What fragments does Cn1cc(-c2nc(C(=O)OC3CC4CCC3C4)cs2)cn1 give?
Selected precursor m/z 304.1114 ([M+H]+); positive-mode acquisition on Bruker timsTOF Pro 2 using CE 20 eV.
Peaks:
304.111 (4, C15H18N3O2S+), 212.031 (7), 210.034 (100, C8H8N3O2S+), 194.018 (3), 192.023 (58, C8H6N3OS+), 95.086 (79, C7H11+)
CCS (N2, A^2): 175.9
